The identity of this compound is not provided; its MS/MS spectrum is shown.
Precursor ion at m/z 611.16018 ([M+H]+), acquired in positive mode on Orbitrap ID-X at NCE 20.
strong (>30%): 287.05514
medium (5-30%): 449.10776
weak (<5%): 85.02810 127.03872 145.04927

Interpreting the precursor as [M+H]+ gives M = 611.16018 - 1.0073, i.e. 610.1529 Da.
Tolerance 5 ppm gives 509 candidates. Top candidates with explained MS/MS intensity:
C25H26N10O5S2 0.0 ppm, 100%
C28H29ClF2N2O9 -0.1 ppm, 100%
C31H24FN6O5P -0.1 ppm, 100%
C24H25ClF6N6O4 -0.2 ppm, 100%
C27H30O16 -0.8 ppm, 100%
Tied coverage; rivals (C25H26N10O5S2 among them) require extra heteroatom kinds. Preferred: C27H30O16, -0.8 ppm, RDBE 13.
Going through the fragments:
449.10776 C21H21O11+, loss of an anhydrohexose (C6H10O5)
287.05514 C15H11O6+, loss of C12H20O10
145.04927 C6H9O4+, loss of C21H22O12
85.02810 C4H5O2+, loss of C23H26O14
Structural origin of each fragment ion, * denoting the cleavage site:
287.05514 *Oc1cc(O)c2c(=O)c(O*)c(-c3ccc(O)cc3)oc2c1
Natural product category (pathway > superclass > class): Shikimates and Phenylpropanoids > Flavonoids > Flavonols
What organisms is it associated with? Vicia faba, Trigonella foenum-graecum, Wisteria floribunda, Vicia sepium and 10 more
Taken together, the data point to Kaempferol 3,7-diglucoside (C27H30O16; O=c1c(OC2OC(CO)C(O)C(O)C2O)c(-c2ccc(O)cc2)oc2cc(OC3OC(CO)C(O)C(O)C3O)cc(O)c12).
